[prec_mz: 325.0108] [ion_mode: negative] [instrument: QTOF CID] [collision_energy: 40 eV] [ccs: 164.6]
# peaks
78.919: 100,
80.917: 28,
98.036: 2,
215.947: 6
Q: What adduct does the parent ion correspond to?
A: [M-H]-
Q: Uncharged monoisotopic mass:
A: 326.0179
Q: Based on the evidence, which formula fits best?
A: C12H12BrFN4O
Q: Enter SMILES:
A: CCn1cnnc1CNC(=O)c1cc(F)cc(Br)c1
